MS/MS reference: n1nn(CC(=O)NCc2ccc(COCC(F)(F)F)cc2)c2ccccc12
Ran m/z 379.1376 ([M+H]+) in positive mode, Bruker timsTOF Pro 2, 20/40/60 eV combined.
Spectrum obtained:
379.1382 | 0.167 C18H18F3N4O2+; 279.1244 | 0.273 C16H15N4O+; 203.0686 | 0.556 C10H10F3O+; 133.0651 | 0.157 C9H9O+; 132.0680 | 1.000; 131.0613 | 0.178
120.0553 | 0.097 C6H6N3+; 119.0503 | 0.106; 106.0659 | 0.295; 105.0708 | 0.109; 103.0551 | 0.097; 91.0550 | 0.153
